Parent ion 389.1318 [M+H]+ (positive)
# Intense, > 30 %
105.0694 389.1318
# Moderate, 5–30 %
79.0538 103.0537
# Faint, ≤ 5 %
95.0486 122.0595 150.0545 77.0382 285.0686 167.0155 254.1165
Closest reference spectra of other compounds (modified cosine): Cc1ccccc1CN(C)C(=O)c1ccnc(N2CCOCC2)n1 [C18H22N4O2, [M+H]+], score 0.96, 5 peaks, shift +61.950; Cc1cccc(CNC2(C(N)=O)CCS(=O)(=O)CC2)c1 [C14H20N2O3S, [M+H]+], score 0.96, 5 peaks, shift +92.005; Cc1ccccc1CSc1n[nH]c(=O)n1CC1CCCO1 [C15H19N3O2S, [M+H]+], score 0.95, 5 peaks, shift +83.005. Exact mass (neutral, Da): 388.1245. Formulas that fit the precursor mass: C23H20N2O2S (-0.1 ppm), C12H25N2O10P (-0.4 ppm), C24H21O3P (+4.4 ppm), C12H22F2N4O6S (+4.4 ppm), C13H21FN8OS2 (-4.8 ppm); 76 CHNOPSFCl formulas within 5 ppm. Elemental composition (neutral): C23H20N2O2S. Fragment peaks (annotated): 105.0694 C8H9+; 103.0537 C8H7+; 79.0538 C6H7+. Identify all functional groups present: phenol; benzene ring; thiazole. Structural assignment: Oc1ccc(-c2csc(=Nc3ccccc3)n2CCc2ccccc2)c(O)c1. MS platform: Orbitrap ID-X. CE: merged NCE 20/45/60.
